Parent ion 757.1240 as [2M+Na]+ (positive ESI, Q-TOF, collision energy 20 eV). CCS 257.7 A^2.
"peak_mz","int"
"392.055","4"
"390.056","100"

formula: C15H17N3O4S2
precursor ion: C30H34N6NaO8S4+
rdbe: 9
